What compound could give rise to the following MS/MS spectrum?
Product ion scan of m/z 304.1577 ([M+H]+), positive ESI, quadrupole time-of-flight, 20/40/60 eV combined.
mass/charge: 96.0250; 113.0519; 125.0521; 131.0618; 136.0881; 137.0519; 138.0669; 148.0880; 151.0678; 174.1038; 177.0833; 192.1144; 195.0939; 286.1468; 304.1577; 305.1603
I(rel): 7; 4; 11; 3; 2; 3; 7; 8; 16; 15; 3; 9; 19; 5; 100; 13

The [M+H]+ assignment implies a neutral mass of 304.1577 - 1.0073 = 303.1504 Da.
Filtering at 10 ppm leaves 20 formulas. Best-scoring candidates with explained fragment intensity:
C12H19F2N5O2 -0.9 ppm, 71%
C13H23FN3O2P -2.5 ppm, 71%
C15H18FN5O +2.9 ppm, 90%
C12H22FN5OS -8.2 ppm, 71%
Going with C15H18FN5O here - most fragments fit it, +2.9 ppm off, RDBE 9.
Assign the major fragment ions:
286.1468 C15H17FN5+, loss of water (H2O)
195.0939 C10H12FN2O+, loss of C5H7N3
192.1144 C10H14N3O+, loss of C5H5FN2
151.0678 C8H8FN2+, loss of C7H11N3O
138.0669 C6H8N3O+, loss of C9H11FN2
125.0521 C6H6FN2+, loss of C9H13N3O
96.0250 C5H3FN+, loss of C10H16N4O
The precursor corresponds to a C15H18FN5O species with structure Fc1cccnc1NCC1CCC(c2nc(C3CC3)n[nH]2)O1.
